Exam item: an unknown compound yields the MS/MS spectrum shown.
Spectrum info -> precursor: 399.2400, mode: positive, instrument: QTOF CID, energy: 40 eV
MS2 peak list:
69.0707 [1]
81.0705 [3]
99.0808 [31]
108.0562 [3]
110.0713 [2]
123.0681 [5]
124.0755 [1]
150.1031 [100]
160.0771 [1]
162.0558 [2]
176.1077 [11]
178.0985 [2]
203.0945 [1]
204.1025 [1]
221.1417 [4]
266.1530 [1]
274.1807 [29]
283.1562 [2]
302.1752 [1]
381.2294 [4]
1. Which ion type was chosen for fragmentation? [M+H]+
2. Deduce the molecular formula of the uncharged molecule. C22H30N4O3
3. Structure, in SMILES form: C1CC(COc2cc(NC3CCCN(c4cnn(C)c4)C3=O)ccc2C)CCO1
